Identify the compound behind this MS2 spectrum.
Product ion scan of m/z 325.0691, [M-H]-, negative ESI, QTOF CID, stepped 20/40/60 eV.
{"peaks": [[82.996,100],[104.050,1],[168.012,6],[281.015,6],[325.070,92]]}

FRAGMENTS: 168.012 C7H6NO2S-, 82.996 C4H3S-
FORMULA: C14H18N2O3S2
RDBE: 7
SMILES: O=S(=O)(c1ccc(NCc2cccs2)cc1OC)N(C)C
NAME: 2-methoxy-N,N-dimethyl-4-{[(thiophen-2-yl)methyl]amino}benzene-1-sulfonamide
